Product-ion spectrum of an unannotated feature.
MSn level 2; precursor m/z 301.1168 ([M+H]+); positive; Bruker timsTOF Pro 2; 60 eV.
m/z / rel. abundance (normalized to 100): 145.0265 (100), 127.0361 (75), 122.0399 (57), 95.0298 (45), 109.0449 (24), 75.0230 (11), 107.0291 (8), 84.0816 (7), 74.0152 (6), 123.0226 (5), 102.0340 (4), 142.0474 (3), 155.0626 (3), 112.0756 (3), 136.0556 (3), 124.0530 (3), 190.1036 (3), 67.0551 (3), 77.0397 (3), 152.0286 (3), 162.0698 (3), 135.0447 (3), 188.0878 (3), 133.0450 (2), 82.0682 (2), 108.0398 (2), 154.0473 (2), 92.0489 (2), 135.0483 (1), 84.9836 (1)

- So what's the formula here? C14H15F3N2O2
- Elucidated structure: NC(=O)C1CCCN(C(=O)C(F)(F)c2ccc(F)cc2)C1
